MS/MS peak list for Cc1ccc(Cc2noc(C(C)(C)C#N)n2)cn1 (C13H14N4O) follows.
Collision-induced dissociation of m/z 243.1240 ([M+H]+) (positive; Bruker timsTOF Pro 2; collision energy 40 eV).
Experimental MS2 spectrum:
133.076 | 1.00; 107.073 | 0.76 <C7H9N+>; 106.065 | 0.55 <C7H8N+>; 227.093 | 0.13 <C12H11N4O+>; 93.058 | 0.11 <C6H7N+>; 149.071 | 0.11; 77.039 | 0.11 <C6H5+>; 146.072 | 0.09 <C8H8N3+>
